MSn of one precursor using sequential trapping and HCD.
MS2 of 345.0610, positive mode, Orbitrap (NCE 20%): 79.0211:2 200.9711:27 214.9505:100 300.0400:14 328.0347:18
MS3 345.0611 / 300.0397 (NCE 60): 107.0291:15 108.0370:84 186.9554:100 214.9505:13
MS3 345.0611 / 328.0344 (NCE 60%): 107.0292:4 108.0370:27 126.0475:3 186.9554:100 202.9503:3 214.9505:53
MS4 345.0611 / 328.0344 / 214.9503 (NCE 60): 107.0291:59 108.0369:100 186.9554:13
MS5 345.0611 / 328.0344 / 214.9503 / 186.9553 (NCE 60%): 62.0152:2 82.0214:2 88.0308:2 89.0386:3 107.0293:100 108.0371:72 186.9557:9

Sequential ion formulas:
C14H19BrFN2O2+, minus CH3NO gives C13H16BrFNO+
C14H19BrFN2O2+, minus H3N gives C14H16BrFNO2+, minus C6H11NO gives C8H5BrFO+, minus CO gives C7H5BrF+
Adduct	[M+H]+
Formula	C14H18BrFN2O2
Smiles	Cc1c(Br)cc(F)cc1C(=O)N(CC(N)=O)CC(C)C
